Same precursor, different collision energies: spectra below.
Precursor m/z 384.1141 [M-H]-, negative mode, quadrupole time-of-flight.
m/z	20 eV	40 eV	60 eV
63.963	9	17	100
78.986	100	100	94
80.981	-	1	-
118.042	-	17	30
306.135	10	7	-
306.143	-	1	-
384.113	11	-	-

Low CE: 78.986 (CH3O2S-) most intense. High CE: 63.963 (O2S-) most intense.
{"formula": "C18H19N5O3S", "smiles": "CS(=O)(=O)N1Cc2ccccc2CC1C(=O)NCc1nnc2ccccn12"}
